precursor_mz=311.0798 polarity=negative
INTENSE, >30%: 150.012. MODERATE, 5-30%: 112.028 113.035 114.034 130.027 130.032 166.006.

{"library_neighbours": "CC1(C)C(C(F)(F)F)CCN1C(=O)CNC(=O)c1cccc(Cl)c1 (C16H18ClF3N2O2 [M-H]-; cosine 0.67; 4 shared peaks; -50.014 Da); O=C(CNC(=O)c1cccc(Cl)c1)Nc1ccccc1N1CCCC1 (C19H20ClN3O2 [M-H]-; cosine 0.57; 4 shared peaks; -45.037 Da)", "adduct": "[M-H]-", "formula": "C14H17ClN2O4", "fragments": "166.006 C8H5ClNO-; 150.012 C8H5ClN-; 130.032 C8H4NO-; 114.034 C8H4N-; 113.035 C4H5N2O2-; 112.028 C4H4N2O2-", "smiles": "CC(C)N(CC(=O)O)C(=O)CNC(=O)c1cccc(Cl)c1", "instrument": "Bruker timsTOF Pro 2", "collision_energy": "60 eV", "ccs": "183.3"}
